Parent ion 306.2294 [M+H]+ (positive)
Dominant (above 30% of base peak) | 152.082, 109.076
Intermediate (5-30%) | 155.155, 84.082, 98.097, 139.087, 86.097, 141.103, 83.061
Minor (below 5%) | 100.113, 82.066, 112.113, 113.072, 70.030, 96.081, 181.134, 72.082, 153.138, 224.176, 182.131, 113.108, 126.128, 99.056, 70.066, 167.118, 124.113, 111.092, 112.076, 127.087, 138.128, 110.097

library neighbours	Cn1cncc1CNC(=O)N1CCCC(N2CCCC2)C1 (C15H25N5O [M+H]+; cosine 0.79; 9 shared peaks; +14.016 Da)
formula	C16H27N5O
fragments	155.155 C9H19N2+, 152.082 C7H10N3O+, 109.076 C6H9N2+
smiles	Cc1cnn(CCNC(=O)N2CCN(C3CC3)CC(C)C2)c1
instrument	Bruker timsTOF Pro 2
collision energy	40 eV
ccs	169.1
